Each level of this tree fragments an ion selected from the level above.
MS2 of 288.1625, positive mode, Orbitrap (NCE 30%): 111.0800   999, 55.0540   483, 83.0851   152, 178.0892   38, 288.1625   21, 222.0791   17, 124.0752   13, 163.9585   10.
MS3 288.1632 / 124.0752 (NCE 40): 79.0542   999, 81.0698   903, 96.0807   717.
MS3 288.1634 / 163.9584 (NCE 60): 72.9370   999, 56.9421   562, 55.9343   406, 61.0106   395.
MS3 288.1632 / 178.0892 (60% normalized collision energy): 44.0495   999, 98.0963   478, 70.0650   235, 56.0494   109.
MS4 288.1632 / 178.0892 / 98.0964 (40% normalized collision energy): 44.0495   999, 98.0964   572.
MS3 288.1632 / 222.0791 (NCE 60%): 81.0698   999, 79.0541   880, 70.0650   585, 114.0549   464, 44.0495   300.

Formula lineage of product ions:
C14H26NO3S+, minus C7H16O2S gives C7H10NO+
C14H26NO3S+, minus C7H10O gives C7H16NO2S+, minus CH4O2S gives C6H12N+
PRECURSOR_TYPE: [M+H]+. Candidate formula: C14H25NO3S. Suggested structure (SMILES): CCCC1(C(=O)N2CCCC(S(C)(=O)=O)CC2)CC1.
